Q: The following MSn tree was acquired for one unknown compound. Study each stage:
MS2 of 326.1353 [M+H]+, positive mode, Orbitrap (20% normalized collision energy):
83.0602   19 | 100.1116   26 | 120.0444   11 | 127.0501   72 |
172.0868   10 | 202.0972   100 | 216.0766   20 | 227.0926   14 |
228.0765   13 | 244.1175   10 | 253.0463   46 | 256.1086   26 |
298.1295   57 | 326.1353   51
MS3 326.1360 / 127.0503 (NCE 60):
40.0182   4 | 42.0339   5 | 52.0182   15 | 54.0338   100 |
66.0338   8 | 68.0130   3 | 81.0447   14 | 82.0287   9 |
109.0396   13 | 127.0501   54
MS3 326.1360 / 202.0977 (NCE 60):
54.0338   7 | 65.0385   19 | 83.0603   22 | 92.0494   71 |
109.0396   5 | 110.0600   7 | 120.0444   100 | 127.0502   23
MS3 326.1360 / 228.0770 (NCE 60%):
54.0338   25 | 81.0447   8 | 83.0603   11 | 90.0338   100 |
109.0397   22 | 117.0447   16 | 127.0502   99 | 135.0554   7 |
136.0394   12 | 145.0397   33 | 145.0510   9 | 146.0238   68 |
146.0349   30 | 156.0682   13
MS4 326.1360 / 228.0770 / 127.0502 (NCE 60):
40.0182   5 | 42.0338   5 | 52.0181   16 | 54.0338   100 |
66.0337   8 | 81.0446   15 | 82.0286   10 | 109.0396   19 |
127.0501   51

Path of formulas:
C15H16N7O2+, minus C4H4N4O gives C11H12N3O+
C15H16N7O2+, minus C3H6N4 gives C12H10N3O2+
Best-fit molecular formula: C15H15N7O2. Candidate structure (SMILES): Cn1ccnc1C(=O)c1ccc(NC(=O)CCn2cnnn2)cc1.
